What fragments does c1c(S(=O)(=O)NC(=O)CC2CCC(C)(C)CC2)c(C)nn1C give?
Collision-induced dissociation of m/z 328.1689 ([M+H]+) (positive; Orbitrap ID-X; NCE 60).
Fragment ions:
strong (>30%): 176.0485 97.0756
medium (5-30%): 159.0219 96.0678 95.0600 69.0695
weak (<5%): 146.0346 111.0549 91.0538 79.9797 56.0492 42.0337
